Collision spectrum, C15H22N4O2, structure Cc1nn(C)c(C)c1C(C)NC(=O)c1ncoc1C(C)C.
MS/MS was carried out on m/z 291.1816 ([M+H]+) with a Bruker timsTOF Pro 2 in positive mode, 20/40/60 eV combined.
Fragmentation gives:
80.0503 3
81.0581 2
82.0660 2
111.0922 19
121.0767 2
122.0843 3
137.1082 100
138.0555 20
181.0978 7
291.1821 8
Ion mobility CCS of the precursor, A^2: 174.3
